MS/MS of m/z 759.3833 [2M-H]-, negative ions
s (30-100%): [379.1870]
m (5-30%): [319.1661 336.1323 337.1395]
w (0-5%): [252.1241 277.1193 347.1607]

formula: C19H28N2O6
fragments: 379.1870 C19H27N2O6-; 337.1395 C16H21N2O6-; 319.1661 C17H23N2O4-; 277.1193 C14H17N2O4-; 252.1241 C13H18NO4-
smiles: COc1cc(C(=O)N2CCOC(CN(C)CC(=O)O)C2)ccc1OC(C)C
instrument: Bruker timsTOF Pro 2
collision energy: stepped 20/40/60 eV
ccs: 268.3
